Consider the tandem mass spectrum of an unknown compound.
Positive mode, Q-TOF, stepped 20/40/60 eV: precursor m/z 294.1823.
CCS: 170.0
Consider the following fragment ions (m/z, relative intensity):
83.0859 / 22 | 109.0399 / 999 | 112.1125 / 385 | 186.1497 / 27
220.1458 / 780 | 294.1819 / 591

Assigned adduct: [M+H]+. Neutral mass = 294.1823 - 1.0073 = 293.1750 Da.
10 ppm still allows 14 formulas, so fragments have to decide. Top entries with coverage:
C12H24FN3O4 -0.2 ppm, 55%
C13H28NO4P -1.9 ppm, 55%
C15H23N3O3 +3.7 ppm, 100%
C10H24ClN7O +6.6 ppm, 54%
C15H23N3O3 explains the most fragment signal, so it is taken as the formula (+3.7 ppm, 6 rings plus double bonds).
My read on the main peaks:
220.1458 C12H18N3O+, loss of C3H6O2
112.1125 C7H14N+, loss of C8H10N2O3
109.0399 C5H5N2O+, loss of C10H19NO2
Formula C15H23N3O3 - structure c1c(C)n[nH]c1C(=O)N1CCC(C(=O)OCC)(C(C)C)C1.
